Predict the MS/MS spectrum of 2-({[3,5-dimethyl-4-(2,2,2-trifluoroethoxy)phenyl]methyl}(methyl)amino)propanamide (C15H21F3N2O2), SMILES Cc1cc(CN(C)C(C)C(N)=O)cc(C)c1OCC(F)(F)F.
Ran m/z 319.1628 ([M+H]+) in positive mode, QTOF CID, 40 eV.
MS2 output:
ms2 = {91.0544: 0.051, 105.0696: 0.020, 106.0777: 0.065, 134.0727: 0.212, 217.0839: 1.000}
